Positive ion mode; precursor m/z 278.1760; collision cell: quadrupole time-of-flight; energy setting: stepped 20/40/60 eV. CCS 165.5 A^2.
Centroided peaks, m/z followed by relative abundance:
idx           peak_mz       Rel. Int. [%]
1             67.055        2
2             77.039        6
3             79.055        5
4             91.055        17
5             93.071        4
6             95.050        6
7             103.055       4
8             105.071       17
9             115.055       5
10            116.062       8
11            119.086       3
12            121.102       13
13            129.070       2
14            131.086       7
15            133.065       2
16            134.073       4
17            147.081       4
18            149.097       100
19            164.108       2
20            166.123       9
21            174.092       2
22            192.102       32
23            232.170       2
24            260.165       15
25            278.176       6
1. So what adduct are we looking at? [M+H]+
2. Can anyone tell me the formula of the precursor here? C16H24NO3+
3. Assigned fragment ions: 260.165 C16H22NO2+; 192.102 C11H14NO2+; 166.123 C10H16NO+; 149.097 C10H13O+; 121.102 C9H13+; 116.062 C9H8+; 105.071 C8H9+; 91.055 C7H7+
4. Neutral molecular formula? C16H23NO3
5. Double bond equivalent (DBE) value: 6
6. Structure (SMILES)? Cc1cc(CCNC(=O)C2(O)CCCC2)cc(C)c1O
